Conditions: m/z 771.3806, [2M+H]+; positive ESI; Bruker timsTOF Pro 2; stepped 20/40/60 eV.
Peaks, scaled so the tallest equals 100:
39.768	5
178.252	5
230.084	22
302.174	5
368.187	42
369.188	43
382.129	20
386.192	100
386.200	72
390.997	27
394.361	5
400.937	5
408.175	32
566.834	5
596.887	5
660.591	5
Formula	C20H26F3NO3
Smiles	CC(CC(=O)N1CCCC1C1COCCC1O)c1ccccc1C(F)(F)F
